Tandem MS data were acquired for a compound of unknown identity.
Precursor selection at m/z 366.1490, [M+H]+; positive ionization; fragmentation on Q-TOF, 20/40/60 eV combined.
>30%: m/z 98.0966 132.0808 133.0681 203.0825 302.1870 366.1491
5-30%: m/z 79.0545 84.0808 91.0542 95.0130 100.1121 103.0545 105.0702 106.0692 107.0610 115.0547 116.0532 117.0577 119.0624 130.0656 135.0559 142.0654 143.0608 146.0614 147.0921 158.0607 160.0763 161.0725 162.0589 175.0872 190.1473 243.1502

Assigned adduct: [M+H]+. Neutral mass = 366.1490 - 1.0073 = 365.1417 Da.
Accurate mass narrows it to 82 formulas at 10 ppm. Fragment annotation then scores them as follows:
C16H21FN5O2P +0.1 ppm, 84%
C10H23N9O2S2 +0.3 ppm, 70%
C17H21ClFN5O -0.4 ppm, 82%
C15H17F2N7O2 +1.5 ppm, 84%
C17H23N3O4S +2.2 ppm, 92%
For C17H23N3O4S, m/z 116.0532 corresponds to C5H10NS+; C15H17F2N7O2 offers no such fragment.
Highest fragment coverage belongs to C17H23N3O4S, which deviates by +2.2 ppm and has RDBE 8.
MS2 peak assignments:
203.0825 C11H11N2O2+, loss of C6H13NO2S
161.0725 C9H9N2O+, loss of C8H15NO3S
160.0763 C10H10NO+, loss of C7H14N2O3S
132.0808 C9H10N+, loss of C8H14N2O4S
117.0577 C8H7N+, loss of C9H17N2O4S
105.0702 C8H9+, loss of C9H15N3O4S
98.0966 C6H12N+, loss of C11H12N2O4S
The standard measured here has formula C17H23N3O4S and structure CC1CCN(S(=O)(=O)Nc2ccc(C3CC(=O)NC(=O)C3)cc2)CC1.
